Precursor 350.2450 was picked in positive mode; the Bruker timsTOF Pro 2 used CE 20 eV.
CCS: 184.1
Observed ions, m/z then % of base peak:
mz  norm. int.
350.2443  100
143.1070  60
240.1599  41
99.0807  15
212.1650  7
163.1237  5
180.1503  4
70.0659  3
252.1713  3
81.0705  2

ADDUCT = [M+H]+
NEUTRAL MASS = 349.2365
FRAGMENTS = 240.1599 C13H22NO3+, 143.1070 C8H15O2+, 99.0807 C6H11O+
FORMULA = C19H31N3O3
SMILES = Cc1nn(C)c(C)c1C1CCCN1C(=O)C(C)OCC1CCCCO1
